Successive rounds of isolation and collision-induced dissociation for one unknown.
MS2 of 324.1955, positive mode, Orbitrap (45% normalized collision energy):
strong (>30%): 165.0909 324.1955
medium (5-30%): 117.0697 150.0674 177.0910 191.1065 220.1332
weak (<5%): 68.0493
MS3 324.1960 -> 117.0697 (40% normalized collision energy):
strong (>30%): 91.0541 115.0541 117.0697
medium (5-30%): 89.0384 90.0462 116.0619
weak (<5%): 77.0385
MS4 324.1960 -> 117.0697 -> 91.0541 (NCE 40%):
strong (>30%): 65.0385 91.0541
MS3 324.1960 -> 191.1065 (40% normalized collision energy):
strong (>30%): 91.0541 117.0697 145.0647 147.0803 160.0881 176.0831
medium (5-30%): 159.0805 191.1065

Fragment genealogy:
C21H26NO2+ -(C12H17NO2)-> C9H9+ -(C2H2)-> C7H7+
C21H26NO2+ -(C9H11N)-> C12H15O2+
Question: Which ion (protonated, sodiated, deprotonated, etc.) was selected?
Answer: [M+H]+
Question: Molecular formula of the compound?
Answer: C21H25NO2
Question: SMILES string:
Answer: COc1cc2c(cc1OC)C1CC(c3ccccc3)CCN1CC2
